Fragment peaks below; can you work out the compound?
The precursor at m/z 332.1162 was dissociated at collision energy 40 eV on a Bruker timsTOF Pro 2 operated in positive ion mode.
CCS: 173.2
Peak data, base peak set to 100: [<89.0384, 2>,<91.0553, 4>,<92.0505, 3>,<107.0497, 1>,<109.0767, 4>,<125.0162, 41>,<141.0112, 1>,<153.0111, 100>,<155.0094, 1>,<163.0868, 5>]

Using [M+H]+, the arithmetic 332.1162 - 1.0073 gives 331.1089 Da for M.
Accurate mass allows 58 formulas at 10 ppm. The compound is C17H18ClN3O2 (+0.5 ppm, 10 rings plus double bonds).
Given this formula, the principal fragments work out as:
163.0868 C9H11N2O+, loss of C8H8ClNO
153.0111 C8H6ClO+, loss of C9H13N3O
125.0162 C7H6Cl+, loss of C10H13N3O2; chlorobenzyl
109.0767 C6H9N2+, loss of C11H10ClNO2
91.0553 C7H7+, loss of C10H12ClN3O2
Substructure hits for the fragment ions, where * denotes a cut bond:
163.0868 *CCC(=O)NCc1cccnc1
153.0111 *C(=O)c1cccc(Cl)c1C
125.0162 *c1cccc(Cl)c1C
109.0767 *NCc1cccnc1
Confirmed: Cc1c(Cl)cccc1C(=O)NCCC(=O)NCc1cccnc1 (C17H18ClN3O2).
